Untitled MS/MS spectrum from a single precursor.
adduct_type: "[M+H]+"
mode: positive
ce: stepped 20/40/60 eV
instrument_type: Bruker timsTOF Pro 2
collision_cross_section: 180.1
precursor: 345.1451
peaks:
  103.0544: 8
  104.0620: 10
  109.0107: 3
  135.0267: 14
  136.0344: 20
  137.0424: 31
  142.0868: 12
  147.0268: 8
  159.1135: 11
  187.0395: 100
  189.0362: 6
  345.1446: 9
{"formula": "C16H22F2N2O2S", "smiles": "CC(NCC1(C(N)=O)CCOCC1)c1ccc(SC(F)F)cc1"}
